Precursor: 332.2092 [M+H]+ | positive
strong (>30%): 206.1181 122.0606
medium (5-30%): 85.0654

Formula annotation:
C17H25N5O2
Write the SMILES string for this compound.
Cc1nnc(C(C)NC(=O)c2cc(C)n(C3CCCOC3)c2C)[nH]1
Which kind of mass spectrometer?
Bruker timsTOF Pro 2
CE:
40 eV
Collision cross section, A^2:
185.3
